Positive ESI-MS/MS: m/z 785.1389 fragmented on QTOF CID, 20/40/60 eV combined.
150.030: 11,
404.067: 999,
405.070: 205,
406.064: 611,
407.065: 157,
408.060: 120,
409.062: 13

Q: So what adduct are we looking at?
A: [2M+Na]+
Q: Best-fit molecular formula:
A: C16H17Cl2N5O2
Q: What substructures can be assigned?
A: amide, benzene ring, piperidine, aryl chloride
Q: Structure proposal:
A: Cc1n[nH]nc1C(=O)N1CCCCC1C(=O)Nc1ccc(Cl)cc1Cl
